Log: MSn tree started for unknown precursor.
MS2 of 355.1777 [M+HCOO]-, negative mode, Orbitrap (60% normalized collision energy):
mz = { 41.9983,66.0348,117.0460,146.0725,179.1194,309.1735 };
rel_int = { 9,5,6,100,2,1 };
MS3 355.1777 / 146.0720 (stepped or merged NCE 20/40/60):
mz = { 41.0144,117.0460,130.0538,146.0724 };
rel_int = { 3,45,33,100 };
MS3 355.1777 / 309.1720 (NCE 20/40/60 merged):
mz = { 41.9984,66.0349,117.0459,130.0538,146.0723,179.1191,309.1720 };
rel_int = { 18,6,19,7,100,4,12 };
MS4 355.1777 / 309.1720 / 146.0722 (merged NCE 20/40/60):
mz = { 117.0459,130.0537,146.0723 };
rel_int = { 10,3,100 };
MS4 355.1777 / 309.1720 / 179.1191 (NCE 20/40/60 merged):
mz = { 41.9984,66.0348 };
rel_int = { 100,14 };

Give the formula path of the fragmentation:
C19H23N4O3-, minus C11H15NO3 gives C8H8N3-
C19H23N4O3-, minus CH2O2 gives C18H21N4O-, minus C10H13NO gives C8H8N3-
C19H23N4O3-, minus CH2O2 gives C18H21N4O-, minus C8H6N2 gives C10H15N2O-
Which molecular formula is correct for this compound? C18H22N4O
Molecule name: N-(1H-benzimidazol-2-ylmethyl)-4-methyl-2-(1H-pyrrol-1-yl)pentanamide
What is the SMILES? C(NC(=O)C(CC(C)C)n1cccc1)c1nc2ccccc2[nH]1
